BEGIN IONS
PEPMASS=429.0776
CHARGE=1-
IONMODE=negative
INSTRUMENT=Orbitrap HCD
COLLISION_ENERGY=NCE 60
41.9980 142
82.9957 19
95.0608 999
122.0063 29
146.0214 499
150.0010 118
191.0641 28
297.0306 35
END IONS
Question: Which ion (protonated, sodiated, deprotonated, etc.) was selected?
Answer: [M+Cl]-
Question: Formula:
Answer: C18H17F3N4OS
Question: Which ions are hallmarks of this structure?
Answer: 41.9980 = cyanate
Question: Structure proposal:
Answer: Cc1cc(C)n(C(CNC(=O)c2ccc(C(F)(F)F)nc2)c2ccsc2)n1
